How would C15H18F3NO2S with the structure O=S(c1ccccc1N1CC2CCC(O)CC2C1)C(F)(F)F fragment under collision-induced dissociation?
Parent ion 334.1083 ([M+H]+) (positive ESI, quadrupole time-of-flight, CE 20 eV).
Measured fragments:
230.100	2
247.103	10	C14H17NOS+
265.114	100	C14H19NO2S+
316.099	5	C15H17F3NOS+
334.109	71	C15H19F3NO2S+
